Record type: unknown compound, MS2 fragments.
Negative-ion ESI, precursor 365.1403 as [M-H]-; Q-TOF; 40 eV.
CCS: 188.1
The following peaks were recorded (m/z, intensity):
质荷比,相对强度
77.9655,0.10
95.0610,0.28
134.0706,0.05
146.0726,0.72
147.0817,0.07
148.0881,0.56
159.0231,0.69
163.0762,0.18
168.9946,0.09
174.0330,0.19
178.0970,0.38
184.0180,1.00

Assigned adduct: [M-H]-. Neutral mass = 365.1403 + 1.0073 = 366.1476 Da.
Mass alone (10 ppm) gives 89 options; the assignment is C15H22N6O3S, error +0.5 ppm, RDBE 8.
Top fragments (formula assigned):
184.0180 C6H6N3O2S-, loss of C9H15N3O
178.0970 C9H12N3O-, loss of C6H9N3O2S
174.0330 C5H8N3O2S-, loss of C10H13N3O
159.0231 C5H7N2O2S-, loss of C10H14N4O
148.0881 C8H10N3-, loss of C7H11N3O3S
146.0726 C8H8N3-, loss of C7H13N3O3S
95.0610 C5H7N2-, loss of C10H14N4O3S
Assign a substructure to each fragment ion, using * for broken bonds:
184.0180 *CN(*)S(=O)(=O)c1cnn(C)c1C
178.0970 *C(CC(*)c1nc(C2CC2)n[nH]1)OC
174.0330 *N(*)S(=O)(=O)c1cnn(C)c1C
159.0231 *S(=O)(=O)c1cnn(C)c1C
Best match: COC1CC(c2nc(C3CC3)n[nH]2)N(S(=O)(=O)c2cnn(C)c2C)C1 [C15H22N6O3S]
